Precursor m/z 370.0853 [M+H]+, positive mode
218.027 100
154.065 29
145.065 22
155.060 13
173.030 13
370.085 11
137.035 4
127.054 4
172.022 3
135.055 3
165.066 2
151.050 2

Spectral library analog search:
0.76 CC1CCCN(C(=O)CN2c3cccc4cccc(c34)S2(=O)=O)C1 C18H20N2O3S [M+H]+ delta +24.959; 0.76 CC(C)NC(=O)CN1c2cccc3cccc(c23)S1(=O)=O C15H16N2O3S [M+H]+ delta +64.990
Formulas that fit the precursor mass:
C18H15N3O4S (-0.8 ppm), C10H19N5O6S2 (+0.9 ppm), C13H18F3N3O2S2 (-3.3 ppm), C20H16ClNO4 (+3.4 ppm); 65 CHNOPSFCl formulas within 5 ppm
State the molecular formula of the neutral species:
C18H15N3O4S
Which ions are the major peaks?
218.027 C11H8NO2S+; 173.030 C10H7NS+; 172.022 C10H6NS+; 154.065 C11H8N+; 137.035 C6H5N2O2+; 135.055 C7H7N2O+; 127.054 C10H7+
Please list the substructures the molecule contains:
amide; methoxy; aniline nitrogen; sulfonamide; benzene ring; pyridine
SMILES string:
COc1ncccc1NC(=O)CN1c2cccc3cccc(c23)S1(=O)=O
Instrument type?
Orbitrap ID-X
Energy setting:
stepped or merged NCE 20/30/60
